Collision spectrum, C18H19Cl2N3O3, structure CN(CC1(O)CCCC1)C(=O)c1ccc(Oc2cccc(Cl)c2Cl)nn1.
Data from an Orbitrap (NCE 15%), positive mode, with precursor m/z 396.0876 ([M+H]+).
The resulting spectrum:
+ (up to 5%): 42.0073
++ (5 to 30%): 81.0697 [C6H9+], 396.0875 [C18H20Cl2N3O3+]
+++ (over 30%): 112.1119 [C7H14N+], 298.0147 [C12H10Cl2N3O2+], 378.0768 [C18H18Cl2N3O2+]
